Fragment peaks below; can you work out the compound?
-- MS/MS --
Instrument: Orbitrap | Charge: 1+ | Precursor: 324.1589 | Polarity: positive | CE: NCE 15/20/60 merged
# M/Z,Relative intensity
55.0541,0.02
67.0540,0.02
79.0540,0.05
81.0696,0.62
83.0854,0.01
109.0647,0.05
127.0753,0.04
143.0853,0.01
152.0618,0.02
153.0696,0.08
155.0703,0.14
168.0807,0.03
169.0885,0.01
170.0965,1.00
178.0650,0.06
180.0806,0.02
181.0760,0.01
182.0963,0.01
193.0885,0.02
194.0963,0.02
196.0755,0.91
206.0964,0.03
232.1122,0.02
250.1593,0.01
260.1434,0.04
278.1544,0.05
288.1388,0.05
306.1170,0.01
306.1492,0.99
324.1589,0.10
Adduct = [M+H]+
Formula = C20H21NO3
Smiles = O=C(O)C1CCCCC1C(=O)Nc1ccccc1-c1ccccc1
